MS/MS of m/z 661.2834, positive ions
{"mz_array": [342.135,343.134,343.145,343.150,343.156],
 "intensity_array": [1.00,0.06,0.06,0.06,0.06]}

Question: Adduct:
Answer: [2M+Na]+
Question: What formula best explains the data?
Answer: C15H21N5OS
Question: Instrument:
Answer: Bruker timsTOF Pro 2
Question: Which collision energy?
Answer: 20 eV
Question: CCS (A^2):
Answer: 250.8
